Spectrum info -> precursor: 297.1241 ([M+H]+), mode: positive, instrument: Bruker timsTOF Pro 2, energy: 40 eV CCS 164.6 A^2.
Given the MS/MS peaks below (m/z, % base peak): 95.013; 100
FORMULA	C17H16N2O3
SMILES	C(=O)(c1ccoc1)N1CCC(c2nc3ccccc3o2)CC1
